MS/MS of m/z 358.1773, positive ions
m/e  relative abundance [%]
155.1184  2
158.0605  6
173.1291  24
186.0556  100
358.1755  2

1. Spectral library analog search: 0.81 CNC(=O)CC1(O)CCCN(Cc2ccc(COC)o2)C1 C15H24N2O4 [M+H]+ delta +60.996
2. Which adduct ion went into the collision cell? [M+H]+
3. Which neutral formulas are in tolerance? C20H19N7 (-0.5 ppm), C16H30ClF2NOS (-1.2 ppm), C12H23N9O2S (+1.3 ppm), C19H23N3O4 (+3.3 ppm), C16H27ClF3NO2 (+5.0 ppm); 53 CHNOPSFCl formulas within 10 ppm
4. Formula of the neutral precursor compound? C19H23N3O4
5. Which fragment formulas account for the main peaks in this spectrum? 186.0556 C11H8NO2+, 173.1291 C8H17N2O2+, 158.0605 C10H8NO+
6. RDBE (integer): 10
7. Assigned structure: CNC(=O)CC1(O)CCCN(C(=O)Cn2ccc3ccccc3c2=O)C1
8. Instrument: Bruker timsTOF Pro 2
9. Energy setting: 20 eV
10. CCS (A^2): 177.6
